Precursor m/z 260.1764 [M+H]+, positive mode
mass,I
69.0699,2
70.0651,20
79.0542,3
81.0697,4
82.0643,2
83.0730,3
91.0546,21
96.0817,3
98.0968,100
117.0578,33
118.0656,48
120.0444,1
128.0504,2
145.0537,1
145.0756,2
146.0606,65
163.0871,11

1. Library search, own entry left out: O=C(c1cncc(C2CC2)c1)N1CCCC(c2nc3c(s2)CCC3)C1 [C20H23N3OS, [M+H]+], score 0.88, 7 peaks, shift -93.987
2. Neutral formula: C15H21N3O
3. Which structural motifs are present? amide, secondary amine, pyridine, piperidine
4. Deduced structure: CC1NCCCC1NC(=O)c1cccnc1C1CC1
5. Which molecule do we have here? rac-2-cyclopropyl-N-[(2R,3R)-2-methylpiperidin-3-yl]pyridine-3-carboxamide
6. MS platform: Bruker timsTOF Pro 2
7. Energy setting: 40 eV
8. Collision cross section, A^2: 164.9
